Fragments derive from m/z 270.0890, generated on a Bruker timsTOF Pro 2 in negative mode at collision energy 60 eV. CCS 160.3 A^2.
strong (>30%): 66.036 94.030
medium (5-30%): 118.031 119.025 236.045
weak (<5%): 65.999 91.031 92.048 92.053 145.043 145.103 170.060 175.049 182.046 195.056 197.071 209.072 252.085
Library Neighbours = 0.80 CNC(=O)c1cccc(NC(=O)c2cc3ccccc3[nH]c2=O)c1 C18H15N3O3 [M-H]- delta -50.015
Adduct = [M-H]-
Formula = C14H13N3O3
Fragments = 236.045 C13H6N3O2-, 94.030 C5H4NO-, 66.036 C4H4N-
Smiles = CNC(=O)c1ccccc1NC(=O)c1cc[nH]c(=O)c1
